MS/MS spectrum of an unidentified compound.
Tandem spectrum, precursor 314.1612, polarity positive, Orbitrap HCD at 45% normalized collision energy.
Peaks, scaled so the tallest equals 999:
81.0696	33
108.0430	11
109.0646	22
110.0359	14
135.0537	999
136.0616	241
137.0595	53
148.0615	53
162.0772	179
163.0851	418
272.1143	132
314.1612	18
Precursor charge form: [M+H]+. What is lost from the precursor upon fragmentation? C3H6 (propene) to 272.1143. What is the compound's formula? C16H19N5O2. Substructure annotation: aniline nitrogen; benzene ring; imidazole; pyrimidine. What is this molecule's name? 9-{2-[4-(propan-2-yloxy)phenoxy]ethyl}-9H-purin-6-amine. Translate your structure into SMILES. C(COc1ccc(OC(C)C)cc1)n1cnc2c(N)ncnc21.
